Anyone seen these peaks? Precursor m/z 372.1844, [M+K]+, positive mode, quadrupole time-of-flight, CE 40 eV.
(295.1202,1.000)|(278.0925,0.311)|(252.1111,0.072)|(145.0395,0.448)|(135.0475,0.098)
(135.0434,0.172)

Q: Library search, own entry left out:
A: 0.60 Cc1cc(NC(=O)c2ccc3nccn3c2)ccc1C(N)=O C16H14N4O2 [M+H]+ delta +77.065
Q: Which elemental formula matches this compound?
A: C19H28FN3O
Q: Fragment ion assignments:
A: 295.1202 C16H20KN2O+, 278.0925 C16H17KNO+, 135.0475 C8H6FN+
Q: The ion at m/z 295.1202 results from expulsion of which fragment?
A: C3H8FN
Q: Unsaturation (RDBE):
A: 7
Q: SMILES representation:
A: CC(N)C1CCCN(C(=O)C2CCCN2Cc2ccc(F)cc2)C1
